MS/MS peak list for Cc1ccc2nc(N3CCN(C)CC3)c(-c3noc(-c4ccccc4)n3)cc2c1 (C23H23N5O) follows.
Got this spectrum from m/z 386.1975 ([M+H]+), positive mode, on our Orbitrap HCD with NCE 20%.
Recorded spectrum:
84.080 8
265.144 3
303.124 8
329.139 22
386.197 100
